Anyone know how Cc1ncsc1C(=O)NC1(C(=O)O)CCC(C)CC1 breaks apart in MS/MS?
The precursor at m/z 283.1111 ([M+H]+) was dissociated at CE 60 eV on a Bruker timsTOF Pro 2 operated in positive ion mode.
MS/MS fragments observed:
67.056	2	C5H7+
70.997	13
73.012	27
93.071	3	C7H9+
95.087	21	C7H11+
98.007	10	C4H4NS+
100.022	100	C4H6NS+
112.113	8	C7H14N+
126.002	21	C5H4NOS+
143.028	11	C5H7N2OS+
